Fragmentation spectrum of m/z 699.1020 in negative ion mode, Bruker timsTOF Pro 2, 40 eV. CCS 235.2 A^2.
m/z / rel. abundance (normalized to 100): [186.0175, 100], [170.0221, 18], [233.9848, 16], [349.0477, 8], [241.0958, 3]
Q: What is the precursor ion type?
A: [2M-H]-
Q: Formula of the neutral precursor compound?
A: C13H13F3N2O4S
Q: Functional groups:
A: carboxylic acid, nitrile, sulfonamide, benzene ring, trifluoromethyl
Q: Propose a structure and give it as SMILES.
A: CCCN(CC(=O)O)S(=O)(=O)c1ccc(C(F)(F)F)cc1C#N
